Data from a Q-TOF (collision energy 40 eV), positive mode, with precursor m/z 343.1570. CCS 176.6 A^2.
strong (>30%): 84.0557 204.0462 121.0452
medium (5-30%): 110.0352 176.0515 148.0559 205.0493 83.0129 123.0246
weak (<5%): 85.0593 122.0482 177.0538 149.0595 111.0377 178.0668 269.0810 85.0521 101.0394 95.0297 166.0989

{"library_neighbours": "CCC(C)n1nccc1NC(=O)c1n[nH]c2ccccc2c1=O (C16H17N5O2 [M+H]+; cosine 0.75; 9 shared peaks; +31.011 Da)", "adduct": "[M+H]+", "neutral_mass": "342.1492", "formula": "C18H19FN4O2", "fragments": "204.0462 C11H7FNO2+; 176.0515 C10H7FNO+; 148.0559 C9H7FN+; 110.0352 C4H4N3O+; 84.0557 C3H6N3+", "smiles": "CCC(C)n1nccc1NC(=O)Cc1coc(-c2ccc(F)cc2)n1"}
